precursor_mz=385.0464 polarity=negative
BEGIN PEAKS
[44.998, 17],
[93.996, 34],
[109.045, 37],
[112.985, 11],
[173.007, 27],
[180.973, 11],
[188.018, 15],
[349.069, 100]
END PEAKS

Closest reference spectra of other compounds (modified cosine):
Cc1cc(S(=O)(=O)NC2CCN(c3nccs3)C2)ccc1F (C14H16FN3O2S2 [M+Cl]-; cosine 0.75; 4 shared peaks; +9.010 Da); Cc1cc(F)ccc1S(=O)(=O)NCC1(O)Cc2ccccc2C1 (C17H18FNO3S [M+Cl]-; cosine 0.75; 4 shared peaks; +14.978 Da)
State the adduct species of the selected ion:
[M+Cl]-
What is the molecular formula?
C13H19FN2O4S2
SMILES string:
Cc1ccc(S(=O)(=O)N2CCCC(NS(C)(=O)=O)C2)cc1F
Instrument:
Orbitrap ID-X, MSn scans merged into one pseudo-MS2
Collision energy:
merged NCE 15/20/40/60
